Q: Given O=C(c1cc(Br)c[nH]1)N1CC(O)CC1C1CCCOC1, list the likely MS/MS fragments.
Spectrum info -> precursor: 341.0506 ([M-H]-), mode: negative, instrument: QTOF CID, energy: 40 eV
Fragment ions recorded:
DOMINANT (> 30 %): 78.919 [Br-] 143.946 [C4H3BrN-] 200.967 [C6H6BrN2O-] 228.962 [C7H6BrN2O2-] 341.051 [C14H18BrN2O3-]
INTERMEDIATE (5–30 %): 186.951 [C5H4BrN2O-] 210.949 [C7H4BrN2O-] 323.040 [C14H16BrN2O2-]
MINOR (≤ 5 %): 187.935 339.035
